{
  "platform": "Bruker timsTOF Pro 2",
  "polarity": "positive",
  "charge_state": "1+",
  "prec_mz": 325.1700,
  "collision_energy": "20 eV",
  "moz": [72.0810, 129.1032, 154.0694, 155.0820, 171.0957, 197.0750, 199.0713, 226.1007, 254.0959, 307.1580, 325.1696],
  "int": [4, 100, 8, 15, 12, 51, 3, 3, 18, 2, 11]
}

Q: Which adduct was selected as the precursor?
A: [M+H]+
Q: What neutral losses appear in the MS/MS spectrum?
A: C4H9N (pyrrolidine) to 254.0959
Q: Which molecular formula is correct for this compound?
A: C15H24N4O2S
Q: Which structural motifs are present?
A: amide; urea; pyrrolidine; thiazole
Q: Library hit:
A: 3-[(4-tert-butyl-1,3-thiazol-2-yl)methyl]-1-[2-oxo-2-(pyrrolidin-1-yl)ethyl]urea
Q: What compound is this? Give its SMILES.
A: C1CCN(C(=O)CNC(=O)NCc2nc(C(C)(C)C)cs2)C1
